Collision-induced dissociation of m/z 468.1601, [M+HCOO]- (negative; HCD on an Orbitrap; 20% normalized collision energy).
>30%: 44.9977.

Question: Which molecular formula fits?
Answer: C21H19F2N7O
Question: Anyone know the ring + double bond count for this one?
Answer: 15
Question: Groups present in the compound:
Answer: amide, benzene ring, pyridine, pyrazole
Question: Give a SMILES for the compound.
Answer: Cc1nn(C)c2nc(-c3ccccc3)cc(C(=O)N3CCn4c(nnc4C(F)F)C3)c12
